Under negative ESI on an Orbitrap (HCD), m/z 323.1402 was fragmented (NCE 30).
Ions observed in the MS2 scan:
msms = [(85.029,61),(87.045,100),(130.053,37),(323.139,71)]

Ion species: [M-H]-. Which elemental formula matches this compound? C19H20N2O3. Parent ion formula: C19H19N2O3-. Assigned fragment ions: 130.053 C8H6N2-; 87.045 C4H7O2-; 85.029 C4H5O2-. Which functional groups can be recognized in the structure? carboxylic acid, benzene ring, pyrazole. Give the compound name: Bindarit. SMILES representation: CC(C)(OCc1nn(Cc2ccccc2)c2ccccc12)C(=O)O.
